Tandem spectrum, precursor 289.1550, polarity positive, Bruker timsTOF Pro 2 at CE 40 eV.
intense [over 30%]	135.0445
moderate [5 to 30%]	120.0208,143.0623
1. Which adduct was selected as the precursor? [M+H]+
2. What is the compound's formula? C16H20N2O3
3. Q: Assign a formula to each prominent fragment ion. 143.0623 C9H7N2+; 135.0445 C8H7O2+; 120.0208 C7H4O2+
4. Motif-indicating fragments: 135.0445 = methylenedioxybenzyl or methoxybenzoyl
5. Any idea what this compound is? 1-cyclopropanecarbonyl-4-(2-methoxybenzoyl)piperazine
6. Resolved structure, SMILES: COc1ccccc1C(=O)N1CCN(C(=O)C2CC2)CC1
